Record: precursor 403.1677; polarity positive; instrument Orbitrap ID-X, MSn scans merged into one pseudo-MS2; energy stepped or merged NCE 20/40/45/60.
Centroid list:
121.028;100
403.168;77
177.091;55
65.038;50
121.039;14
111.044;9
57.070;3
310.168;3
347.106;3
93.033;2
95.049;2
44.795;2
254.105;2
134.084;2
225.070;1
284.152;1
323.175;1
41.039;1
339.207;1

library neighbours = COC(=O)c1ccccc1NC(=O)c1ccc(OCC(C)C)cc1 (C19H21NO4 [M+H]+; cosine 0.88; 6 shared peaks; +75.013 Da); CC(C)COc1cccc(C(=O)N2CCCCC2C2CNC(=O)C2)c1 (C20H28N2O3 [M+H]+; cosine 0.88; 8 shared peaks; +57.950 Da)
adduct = [M+H]+
neutral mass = 402.1613
candidate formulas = C16H33Cl2N2O3P (-0.4 ppm), C21H26N2O4S (-2.2 ppm), C14H31N2O7PS (+3.6 ppm), C20H24FN4O2P (-4.1 ppm), C11H21F3N8O5 (+4.3 ppm); 69 CHNOPSFCl formulas within 5 ppm
formula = C21H26N2O4S
fragments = 177.091 C11H13O2+, 121.028 C7H5O2+, 65.038 C5H5+, 57.070 C4H9+
diagnostic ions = 57.070 = butyl cation
smiles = CCCCOc1ccc(C(=O)Nc2ccc(N3CCCCS3(=O)=O)cc2)cc1
